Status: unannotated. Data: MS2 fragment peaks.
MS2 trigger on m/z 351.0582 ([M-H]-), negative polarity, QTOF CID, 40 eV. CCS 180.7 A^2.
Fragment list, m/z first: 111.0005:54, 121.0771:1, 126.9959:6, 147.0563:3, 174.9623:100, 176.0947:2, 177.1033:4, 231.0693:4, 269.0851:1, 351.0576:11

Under [M-H]-, neutral M equals 351.0582 + 1.0073 = 352.0655 Da.
141 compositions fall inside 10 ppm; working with C16H17ClN2O3S (+1.8 ppm; RDBE 9).
Identify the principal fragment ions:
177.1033 C10H13N2O-, loss of C6H3ClO2S
174.9623 C6H4ClO2S-, loss of C10H12N2O
111.0005 C6H4Cl-, loss of C10H12N2O3S
Possible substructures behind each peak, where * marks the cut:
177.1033 *Nc1cccc(NC(=O)CC)c1C
174.9623 *S(=O)(=O)c1ccc(Cl)cc1
111.0005 *c1ccc(Cl)cc1
Thus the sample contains N-[3-(4-chlorobenzenesulfonamido)-2-methylphenyl]propanamide (C16H17ClN2O3S), drawn as CCC(=O)Nc1cccc(NS(=O)(=O)c2ccc(Cl)cc2)c1C.
